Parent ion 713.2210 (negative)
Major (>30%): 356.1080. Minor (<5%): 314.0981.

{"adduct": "[2M-H]-", "formula": "C18H19N3O3S", "instrument": "Bruker timsTOF Pro 2", "collision_energy": "40 eV", "ccs": "250.2"}
